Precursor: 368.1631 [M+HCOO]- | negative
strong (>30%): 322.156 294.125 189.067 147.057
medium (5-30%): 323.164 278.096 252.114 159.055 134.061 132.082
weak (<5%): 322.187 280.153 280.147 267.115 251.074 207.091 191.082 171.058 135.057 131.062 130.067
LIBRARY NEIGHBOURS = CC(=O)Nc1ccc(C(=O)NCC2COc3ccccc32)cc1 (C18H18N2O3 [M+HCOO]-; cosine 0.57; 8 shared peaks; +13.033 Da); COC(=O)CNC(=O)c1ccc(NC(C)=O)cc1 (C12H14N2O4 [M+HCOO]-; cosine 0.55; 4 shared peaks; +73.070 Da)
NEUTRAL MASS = 323.1634
FORMULA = C19H21N3O2
FRAGMENTS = 322.156 C19H20N3O2-; 294.125 C17H16N3O2-; 147.057 C8H7N2O-
SMILES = CC(=O)Nc1cccc(C(=O)NCC2(c3ccccn3)CCC2)c1
INSTRUMENT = Bruker timsTOF Pro 2
COLLISION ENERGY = 40 eV
CCS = 188.6
